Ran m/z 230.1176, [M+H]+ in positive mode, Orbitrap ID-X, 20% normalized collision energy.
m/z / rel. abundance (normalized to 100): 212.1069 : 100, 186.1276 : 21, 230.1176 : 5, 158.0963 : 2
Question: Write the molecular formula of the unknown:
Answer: C14H15NO2
Question: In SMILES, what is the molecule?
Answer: CCn1cc(-c2ccccc2)c(C(=O)O)c1C
